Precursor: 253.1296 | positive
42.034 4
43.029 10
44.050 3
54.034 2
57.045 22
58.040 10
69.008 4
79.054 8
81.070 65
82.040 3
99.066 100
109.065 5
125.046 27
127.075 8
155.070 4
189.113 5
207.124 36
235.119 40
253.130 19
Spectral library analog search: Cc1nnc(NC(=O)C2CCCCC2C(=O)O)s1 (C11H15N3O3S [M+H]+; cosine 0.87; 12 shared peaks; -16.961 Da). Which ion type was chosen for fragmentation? [M+H]+. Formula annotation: C11H16N4O3. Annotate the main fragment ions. 235.119 C11H15N4O2+; 207.124 C10H15N4O+; 127.075 C7H11O2+; 125.046 C4H5N4O+; 109.065 C7H9O+; 99.066 C3H7N4+; 81.070 C6H9+; 79.054 C6H7+. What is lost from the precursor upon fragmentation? H2O (water) to 235.119; CH2O2 (formic acid (or H2O + CO)) to 207.124. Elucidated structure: Cc1nc(NC(=O)C2CCCC(C(=O)O)C2)n[nH]1. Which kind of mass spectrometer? Orbitrap ID-X, MSn scans merged into one pseudo-MS2. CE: stepped or merged NCE 20/30/40/60.
